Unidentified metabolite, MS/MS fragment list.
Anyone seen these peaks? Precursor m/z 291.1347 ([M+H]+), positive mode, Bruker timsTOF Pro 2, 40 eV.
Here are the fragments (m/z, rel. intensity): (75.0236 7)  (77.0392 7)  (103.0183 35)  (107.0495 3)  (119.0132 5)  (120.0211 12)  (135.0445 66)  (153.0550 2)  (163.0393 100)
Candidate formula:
C15H18N2O4
What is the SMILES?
COC(=O)c1ccc(C(=O)N2CCN(C(C)=O)CC2)cc1
